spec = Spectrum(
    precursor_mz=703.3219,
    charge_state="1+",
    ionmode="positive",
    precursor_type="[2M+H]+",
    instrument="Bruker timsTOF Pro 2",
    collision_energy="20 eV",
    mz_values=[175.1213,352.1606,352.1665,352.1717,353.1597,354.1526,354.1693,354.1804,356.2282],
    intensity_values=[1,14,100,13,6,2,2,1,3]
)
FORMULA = C20H21N3O3
PRECURSOR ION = C40H43N6O6+
FRAGMENTS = 352.1665 C20H22N3O3+
GROUPS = amide; methoxy; benzene ring; pyrrolidine; imidazole
SMILES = COc1ccc(OC)c(C(=O)N2CCCC2c2nc3ccccc3[nH]2)c1
